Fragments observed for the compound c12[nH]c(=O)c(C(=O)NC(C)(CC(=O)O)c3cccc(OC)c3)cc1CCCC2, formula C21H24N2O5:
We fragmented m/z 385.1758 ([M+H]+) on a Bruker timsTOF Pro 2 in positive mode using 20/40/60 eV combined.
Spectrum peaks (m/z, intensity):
Large (above 30% of base peak): 176.071 [C10H10NO2+], 193.098 [C10H13N2O2+]. Medium (5-30%): 91.055 [C7H7+], 147.081 [C10H11O+], 151.076 [C9H11O2+], 175.076 [C11H11O2+]. Small (below 5%): 120.081 [C8H10N+], 148.079.
CCS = 194.9
